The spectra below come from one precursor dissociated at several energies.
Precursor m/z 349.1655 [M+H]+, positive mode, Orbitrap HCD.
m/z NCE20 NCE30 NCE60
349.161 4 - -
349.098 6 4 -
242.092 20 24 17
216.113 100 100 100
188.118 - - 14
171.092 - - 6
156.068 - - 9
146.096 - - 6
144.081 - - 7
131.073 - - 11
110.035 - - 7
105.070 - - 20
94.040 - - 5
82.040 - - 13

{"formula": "C20H20N4O2", "smiles": "Cc1cccc(NC(=O)Nc2nccn(-c3cc(C)cc(C)c3)c2=O)c1"}
